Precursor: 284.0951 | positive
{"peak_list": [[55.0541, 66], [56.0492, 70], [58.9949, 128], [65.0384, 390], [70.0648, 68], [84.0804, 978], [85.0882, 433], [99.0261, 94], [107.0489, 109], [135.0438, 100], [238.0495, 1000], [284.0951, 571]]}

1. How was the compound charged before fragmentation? [M+H]+
2. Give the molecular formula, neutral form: C13H17NO4S
3. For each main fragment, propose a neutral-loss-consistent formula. 85.0882 C5H11N+, 84.0804 C5H10N+, 65.0384 C5H5+
4. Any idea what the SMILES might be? Cc1ccc(C(=O)O)cc1S(=O)(=O)N1CCCCC1
5. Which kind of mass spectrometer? Orbitrap ID-X, MSn scans merged into one pseudo-MS2
6. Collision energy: NCE 20/30/40/60 merged
